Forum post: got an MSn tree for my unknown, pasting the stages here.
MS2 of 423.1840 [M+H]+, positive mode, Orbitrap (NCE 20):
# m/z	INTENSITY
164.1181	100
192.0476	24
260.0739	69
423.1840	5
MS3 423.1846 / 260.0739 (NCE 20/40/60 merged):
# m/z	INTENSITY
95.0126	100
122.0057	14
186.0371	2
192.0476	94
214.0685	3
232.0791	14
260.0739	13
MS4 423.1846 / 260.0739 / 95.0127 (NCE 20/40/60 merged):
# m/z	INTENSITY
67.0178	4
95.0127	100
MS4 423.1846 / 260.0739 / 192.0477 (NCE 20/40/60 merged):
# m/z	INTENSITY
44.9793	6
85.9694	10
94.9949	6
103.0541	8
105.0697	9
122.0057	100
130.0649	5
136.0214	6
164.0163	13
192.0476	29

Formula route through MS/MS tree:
C23H27N4O2S+, minus C9H13N3 gives C14H14NO2S+, minus C9H11NS gives C5H3O2+
C23H27N4O2S+, minus C9H13N3 gives C14H14NO2S+, minus C4H4O gives C10H10NOS+
1. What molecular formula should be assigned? C23H26N4O2S
2. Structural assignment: O=C(Nc1sc2c(c1CN1CCN(c3ccccn3)CC1)CCCC2)c1ccco1
